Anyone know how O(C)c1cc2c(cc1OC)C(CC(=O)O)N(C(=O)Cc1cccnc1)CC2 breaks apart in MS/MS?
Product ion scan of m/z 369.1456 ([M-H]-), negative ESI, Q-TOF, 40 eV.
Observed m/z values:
m/z: 92.0519,147.0451,162.0690,177.0929,250.1099
intensity: 11,37,100,25,35
annotation: C6H6N-,C9H7O2-,C10H10O2-,C11H13O2-,C13H16NO4-
